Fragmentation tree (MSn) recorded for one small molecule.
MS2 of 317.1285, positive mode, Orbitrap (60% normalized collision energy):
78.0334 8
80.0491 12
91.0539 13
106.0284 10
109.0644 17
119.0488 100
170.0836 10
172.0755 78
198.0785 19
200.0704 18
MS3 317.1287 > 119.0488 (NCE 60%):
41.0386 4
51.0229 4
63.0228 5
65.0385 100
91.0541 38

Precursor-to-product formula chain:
C20H17N2O2+ -(C12H10N2O)-> C8H7O+
ADDUCT	[M+H]+
FORMULA	C20H16N2O2
NAME	N-(4-isonicotinoylphenyl)-3-methylbenzamide
SMILES	Cc1cccc(C(=O)Nc2ccc(C(=O)c3ccncc3)cc2)c1
